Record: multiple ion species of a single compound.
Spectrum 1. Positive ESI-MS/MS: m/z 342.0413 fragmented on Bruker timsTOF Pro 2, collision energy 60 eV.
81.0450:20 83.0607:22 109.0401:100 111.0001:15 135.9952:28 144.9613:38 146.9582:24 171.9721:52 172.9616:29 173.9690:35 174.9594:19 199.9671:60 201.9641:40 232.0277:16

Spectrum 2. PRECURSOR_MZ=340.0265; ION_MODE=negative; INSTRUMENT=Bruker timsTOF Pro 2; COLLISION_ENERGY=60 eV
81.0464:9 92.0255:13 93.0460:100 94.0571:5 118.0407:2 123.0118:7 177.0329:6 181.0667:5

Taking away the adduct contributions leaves 341.0340 from 342.0413 as [M+H]+; 341.0338 from 340.0265 as [M-H]-.
Q: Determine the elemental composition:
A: C14H13Cl2N3O3
Q: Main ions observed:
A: from the [M+H]+ precursor, 199.9671 C8H4Cl2NO+; 171.9721 C7H4Cl2N+; 144.9613 C6H3Cl2+; 135.9952 C7H3ClN+; 109.0401 C5H5N2O+
Q: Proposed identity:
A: methyl 2-(2,4-dichlorophenyl)-2-[(1-methyl-1H-pyrazol-5-yl)formamido]acetate
Q: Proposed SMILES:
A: COC(=O)C(NC(=O)c1ccnn1C)c1ccc(Cl)cc1Cl
